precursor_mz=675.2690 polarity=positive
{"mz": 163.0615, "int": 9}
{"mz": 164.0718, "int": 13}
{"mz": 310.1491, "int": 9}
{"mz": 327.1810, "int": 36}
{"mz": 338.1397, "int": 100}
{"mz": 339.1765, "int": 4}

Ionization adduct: [2M+H]+
Calculate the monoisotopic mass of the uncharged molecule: 337.1314
Deduce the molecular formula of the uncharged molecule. C20H19NO4
Precursor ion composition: C40H39N2O8+
Fragment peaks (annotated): 338.1397 C20H20NO4+, 164.0718 C9H10NO2+
Please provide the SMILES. C1CCc2cc(OCC(=O)Oc3ccc4c(c3)CCC(=O)N4)ccc21
Instrument: Bruker timsTOF Pro 2
CE: 20/40/60 eV combined
CCS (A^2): 282.7
